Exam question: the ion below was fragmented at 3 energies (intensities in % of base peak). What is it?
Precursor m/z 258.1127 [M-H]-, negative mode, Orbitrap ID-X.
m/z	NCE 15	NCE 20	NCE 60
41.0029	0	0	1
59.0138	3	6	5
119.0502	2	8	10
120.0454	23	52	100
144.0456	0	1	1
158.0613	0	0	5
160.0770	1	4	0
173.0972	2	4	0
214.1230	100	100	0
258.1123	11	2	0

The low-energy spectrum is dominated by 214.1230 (C14H16NO-), the high-energy spectrum by 120.0454 (C7H6NO-).
{"fragments": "214.1230 C14H16NO-, 120.0454 C7H6NO-", "formula": "C15H17NO3", "smiles": "CC=CC=CC(CC(=O)O)Nc1ccc(C=O)cc1"}
